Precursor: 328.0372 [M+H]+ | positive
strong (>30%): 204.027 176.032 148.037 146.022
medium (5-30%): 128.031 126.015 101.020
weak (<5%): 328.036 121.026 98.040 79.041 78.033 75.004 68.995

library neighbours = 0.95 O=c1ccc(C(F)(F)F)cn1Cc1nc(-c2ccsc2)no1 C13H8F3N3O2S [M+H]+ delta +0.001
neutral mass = 327.0289
formula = C13H8F3N3O2S
fragments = 176.032 C7H5F3NO+, 148.037 C6H5F3N+, 146.022 C6H3F3N+, 128.031 C6H4F2N+, 126.015 C6H2F2N+
groups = pyridine; thiophene; trifluoromethyl
name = 1-{[3-(thiophen-3-yl)-1,2,4-oxadiazol-5-yl]methyl}-3-(trifluoromethyl)-1,2-dihydropyridin-2-one
smiles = c1sccc1-c1noc(Cn2cccc(C(F)(F)F)c2=O)n1
instrument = Bruker timsTOF Pro 2
collision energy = stepped 20/40/60 eV
ccs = 165.7
